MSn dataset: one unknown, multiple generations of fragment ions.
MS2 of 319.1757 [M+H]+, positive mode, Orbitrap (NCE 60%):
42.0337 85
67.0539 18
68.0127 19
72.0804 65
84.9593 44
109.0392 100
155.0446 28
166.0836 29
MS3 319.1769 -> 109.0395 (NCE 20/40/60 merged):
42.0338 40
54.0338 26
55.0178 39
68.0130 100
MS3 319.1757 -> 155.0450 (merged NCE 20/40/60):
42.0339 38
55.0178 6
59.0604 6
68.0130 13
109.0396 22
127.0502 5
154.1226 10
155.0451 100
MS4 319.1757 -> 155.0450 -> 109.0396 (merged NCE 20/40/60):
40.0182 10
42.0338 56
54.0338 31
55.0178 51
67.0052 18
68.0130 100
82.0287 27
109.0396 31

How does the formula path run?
C16H23N4O3+ -(C11H18N2O2)-> C5H5N2O+
Top-ranked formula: C16H22N4O3
Tentative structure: COc1cc(C(=O)N2CCCC(C(=O)N3CCCC3)C2)ncn1
